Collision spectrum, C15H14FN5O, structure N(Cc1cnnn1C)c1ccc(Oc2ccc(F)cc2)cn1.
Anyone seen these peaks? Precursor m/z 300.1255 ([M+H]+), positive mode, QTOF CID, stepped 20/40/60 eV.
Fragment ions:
- +++, above 30% of base peak: 300.126 [C15H15FN5O+], 217.078 [C12H10FN2O+], 84.056 [C3H6N3+]
- ++, 5-30%: 188.051 [C11H7FNO+], 133.045, 106.053
- +, below 5%: 272.120, 140.050, 109.044 [C7H6F+], 105.045 [C6H5N2+], 79.042, 78.034 [C5H4N+]
